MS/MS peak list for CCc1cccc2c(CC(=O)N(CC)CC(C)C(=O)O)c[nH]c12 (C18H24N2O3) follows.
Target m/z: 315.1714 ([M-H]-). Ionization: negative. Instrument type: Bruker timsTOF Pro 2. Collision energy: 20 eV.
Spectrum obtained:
73.0298:13[C3H5O2-] 130.0877:100[C6H12NO2-] 184.0778:5[C12H10NO-] 229.1353:6[C14H17N2O-] 315.1741:6[C18H23N2O3-]
